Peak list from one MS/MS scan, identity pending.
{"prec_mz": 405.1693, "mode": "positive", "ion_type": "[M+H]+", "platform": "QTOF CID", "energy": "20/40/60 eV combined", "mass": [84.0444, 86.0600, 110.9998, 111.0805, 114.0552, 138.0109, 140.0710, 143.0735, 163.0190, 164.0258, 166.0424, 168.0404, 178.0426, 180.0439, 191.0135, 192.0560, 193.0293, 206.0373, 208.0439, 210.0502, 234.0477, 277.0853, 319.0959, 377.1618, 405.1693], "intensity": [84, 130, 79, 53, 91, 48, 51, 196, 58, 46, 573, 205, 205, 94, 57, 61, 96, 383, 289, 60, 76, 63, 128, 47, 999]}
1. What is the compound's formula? C20H25ClN4O3
2. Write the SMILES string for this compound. CCc1c(C(=O)N2CCOCC2CC2CCCO2)nnn1-c1cccc(Cl)c1
